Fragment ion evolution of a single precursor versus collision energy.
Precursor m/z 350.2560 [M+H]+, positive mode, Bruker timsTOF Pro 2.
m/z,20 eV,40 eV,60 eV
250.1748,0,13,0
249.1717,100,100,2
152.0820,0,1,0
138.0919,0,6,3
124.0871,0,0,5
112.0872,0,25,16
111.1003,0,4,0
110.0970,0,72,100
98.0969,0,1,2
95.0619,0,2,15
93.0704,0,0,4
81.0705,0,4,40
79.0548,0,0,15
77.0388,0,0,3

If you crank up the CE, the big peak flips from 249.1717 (C13H21N4O+) to 110.0970 (C7H12N+).
- Give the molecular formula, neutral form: C18H31N5O2
- Chemical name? 1-({[(3,5-dimethyl-1H-pyrazol-4-yl)carbamoyl]methyl}amino)-N,N-diethylcyclohexane-1-carboxamide
- Propose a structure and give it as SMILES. CCN(CC)C(=O)C1(NCC(=O)Nc2c(C)n[nH]c2C)CCCCC1
